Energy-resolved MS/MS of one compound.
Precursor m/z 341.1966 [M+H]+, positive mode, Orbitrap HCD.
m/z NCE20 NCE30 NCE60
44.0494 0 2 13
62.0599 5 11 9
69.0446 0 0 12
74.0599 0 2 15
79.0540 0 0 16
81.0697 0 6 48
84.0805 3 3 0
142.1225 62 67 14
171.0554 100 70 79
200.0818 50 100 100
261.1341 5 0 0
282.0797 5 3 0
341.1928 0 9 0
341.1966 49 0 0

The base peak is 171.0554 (C10H7N2O+) when the collision energy is low and 200.0818 (C11H10N3O+) when it is high.
Annotated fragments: 200.0818 C11H10N3O+; 171.0554 C10H7N2O+; 142.1225 C8H16NO+; 81.0697 C6H9+; 79.0540 C6H7+; 74.0599 C3H8NO+; 69.0446 C3H5N2+; 44.0494 C2H6N+
What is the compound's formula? C19H24N4O2
Please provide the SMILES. C1CCC2(C1)CN(C(=O)Nc1cn(C)nc1-c1ccccc1)CCO2
